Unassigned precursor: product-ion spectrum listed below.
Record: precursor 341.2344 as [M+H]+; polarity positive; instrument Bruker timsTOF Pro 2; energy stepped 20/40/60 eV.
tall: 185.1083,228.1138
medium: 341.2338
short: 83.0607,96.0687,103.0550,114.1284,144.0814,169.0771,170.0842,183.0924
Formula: C20H28N4O
Output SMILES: Cn1ccnc1CC(NC(=O)N1CC(C)(C)C1(C)C)c1ccccc1
